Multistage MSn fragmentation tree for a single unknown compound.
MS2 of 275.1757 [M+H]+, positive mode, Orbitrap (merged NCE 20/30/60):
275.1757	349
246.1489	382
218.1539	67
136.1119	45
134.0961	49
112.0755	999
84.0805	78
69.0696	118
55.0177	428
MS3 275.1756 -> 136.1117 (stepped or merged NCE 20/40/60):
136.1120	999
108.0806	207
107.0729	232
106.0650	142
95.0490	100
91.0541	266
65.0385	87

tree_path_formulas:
C16H23N2O2+ -(C7H9NO2)-> C9H14N+
{"formula": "C16H22N2O2", "smiles": "C(C)c1cc(NC(=O)C2(C)CCC(=O)NC2)ccc1C"}
